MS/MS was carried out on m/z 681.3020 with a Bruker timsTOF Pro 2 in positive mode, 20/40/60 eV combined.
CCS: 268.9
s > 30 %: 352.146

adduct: [2M+Na]+
neutral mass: 329.1562
formula: C18H23N3OS
precursor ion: C36H46N6NaO2S2+
fragments: 352.146 C18H23N3NaOS+
